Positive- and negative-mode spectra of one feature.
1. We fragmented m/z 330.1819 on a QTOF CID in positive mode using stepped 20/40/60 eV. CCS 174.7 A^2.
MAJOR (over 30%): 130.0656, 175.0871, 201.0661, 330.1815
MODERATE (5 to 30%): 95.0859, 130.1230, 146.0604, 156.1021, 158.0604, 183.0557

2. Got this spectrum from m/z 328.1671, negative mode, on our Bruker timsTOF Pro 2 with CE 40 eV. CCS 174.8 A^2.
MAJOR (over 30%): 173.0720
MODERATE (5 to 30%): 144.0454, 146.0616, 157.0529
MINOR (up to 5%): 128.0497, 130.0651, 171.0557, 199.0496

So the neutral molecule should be 329.1746 from 330.1819 as [M+H]+, 329.1744 from 328.1671 as [M-H]-.
- What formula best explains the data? C18H23N3O3
- Annotate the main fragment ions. from the [M+H]+ precursor, 201.0661 C11H9N2O2+; 175.0871 C10H11N2O+; 158.0604 C10H8NO+; 130.1230 C7H16NO+; 130.0656 C9H8N+
- Inferred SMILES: O=C(NCCC1CCCCO1)NCc1cc(=O)[nH]c2ccccc12
